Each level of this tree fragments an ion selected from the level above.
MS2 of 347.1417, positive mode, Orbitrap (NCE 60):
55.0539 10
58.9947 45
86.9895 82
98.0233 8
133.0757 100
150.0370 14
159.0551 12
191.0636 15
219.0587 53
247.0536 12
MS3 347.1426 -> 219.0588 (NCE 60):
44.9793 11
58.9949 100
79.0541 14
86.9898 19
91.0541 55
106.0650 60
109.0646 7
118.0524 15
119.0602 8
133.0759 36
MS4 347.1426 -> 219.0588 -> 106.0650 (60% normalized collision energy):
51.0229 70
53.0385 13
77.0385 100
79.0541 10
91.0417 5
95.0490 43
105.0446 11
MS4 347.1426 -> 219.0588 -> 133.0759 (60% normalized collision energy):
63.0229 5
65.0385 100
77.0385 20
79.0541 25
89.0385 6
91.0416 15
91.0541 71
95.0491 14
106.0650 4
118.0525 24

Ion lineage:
C18H23N2O3S+ -(C7H12O2)-> C11H11N2OS+ -(C4H3NOS)-> C7H8N+
C18H23N2O3S+ -(C7H12O2)-> C11H11N2OS+ -(C3H2OS)-> C8H9N2+
Adduct: [M+H]+. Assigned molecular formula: C18H22N2O3S. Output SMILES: Cc1ccc(N=C2SC(CC(=O)O)C(=O)N2C2CCCCC2)cc1. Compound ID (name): 2-[3-cyclohexyl-2-(4-methylphenyl)imino-4-oxo-1,3-thiazolidin-5-yl]acetic acid.
